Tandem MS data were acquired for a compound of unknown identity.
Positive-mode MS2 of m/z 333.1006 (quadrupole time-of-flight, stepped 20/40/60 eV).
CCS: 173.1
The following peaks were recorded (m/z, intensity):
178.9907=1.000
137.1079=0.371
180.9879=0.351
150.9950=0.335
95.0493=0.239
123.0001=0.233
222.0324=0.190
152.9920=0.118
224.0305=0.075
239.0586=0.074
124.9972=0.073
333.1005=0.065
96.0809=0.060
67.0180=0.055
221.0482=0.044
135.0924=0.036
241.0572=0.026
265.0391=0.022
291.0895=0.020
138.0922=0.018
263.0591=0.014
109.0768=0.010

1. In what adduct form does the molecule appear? [M+H]+
2. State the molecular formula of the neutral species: C17H17ClN2O3
3. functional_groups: amide; lactam; benzene ring; furan; aryl chloride
4. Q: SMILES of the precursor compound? O=C1CC2(CCC2)N(C(=O)c2ccc(Cl)c3occc23)CCN1
5. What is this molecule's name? 5-(7-chloro-1-benzofuran-4-carbonyl)-5,8-diazaspiro[3.6]decan-9-one
